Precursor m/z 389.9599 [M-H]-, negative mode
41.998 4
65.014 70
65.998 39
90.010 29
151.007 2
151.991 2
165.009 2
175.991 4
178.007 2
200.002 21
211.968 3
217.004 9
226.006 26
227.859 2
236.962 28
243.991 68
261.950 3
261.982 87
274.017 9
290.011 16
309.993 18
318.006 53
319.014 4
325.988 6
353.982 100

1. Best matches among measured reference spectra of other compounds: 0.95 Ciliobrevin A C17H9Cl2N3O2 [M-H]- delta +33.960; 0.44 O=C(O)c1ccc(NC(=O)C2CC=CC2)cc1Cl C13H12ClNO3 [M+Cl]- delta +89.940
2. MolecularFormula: C17H8Cl3N3O2
3. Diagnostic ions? 41.998 = cyanate
4. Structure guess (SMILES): N#CC(=C(O)c1ccc(Cl)cc1Cl)c1nc2cc(Cl)ccc2c(=O)[nH]1
5. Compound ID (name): Ciliobrevin D
6. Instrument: Orbitrap ID-X
7. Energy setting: 60% (normalized)
